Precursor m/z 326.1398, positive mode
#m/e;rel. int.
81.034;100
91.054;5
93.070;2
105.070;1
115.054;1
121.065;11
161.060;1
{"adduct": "[M+H]+", "formula": "C19H19NO4", "fragments": "121.065 C8H9O+, 91.054 C7H7+, 81.034 C5H5O+", "groups": "amide, benzene ring, furan", "smiles": "Cc1ccc(OCC(=O)N(Cc2ccco2)Cc2ccco2)cc1", "instrument": "Bruker timsTOF Pro 2", "collision_energy": "40 eV", "ccs": "178.6"}
